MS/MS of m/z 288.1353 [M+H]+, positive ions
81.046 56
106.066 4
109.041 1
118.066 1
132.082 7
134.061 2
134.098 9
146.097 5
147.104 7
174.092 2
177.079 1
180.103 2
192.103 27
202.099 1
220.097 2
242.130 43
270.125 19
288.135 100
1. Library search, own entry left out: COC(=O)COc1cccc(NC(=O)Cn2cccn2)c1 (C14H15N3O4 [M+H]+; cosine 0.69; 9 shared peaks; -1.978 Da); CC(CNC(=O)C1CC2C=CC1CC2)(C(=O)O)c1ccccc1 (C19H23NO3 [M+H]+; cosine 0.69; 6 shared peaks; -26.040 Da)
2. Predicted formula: C15H17N3O3
3. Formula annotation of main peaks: 242.130 C14H16N3O+, 192.103 C11H14NO2+, 81.046 C4H5N2+
4. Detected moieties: carboxylic acid, amide, benzene ring, pyrazole
5. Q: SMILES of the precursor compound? CC(C)(C(=O)O)c1ccc(NC(=O)Cn2cccn2)cc1
6. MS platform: Bruker timsTOF Pro 2
7. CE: 20/40/60 eV combined
8. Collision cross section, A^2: 171.7
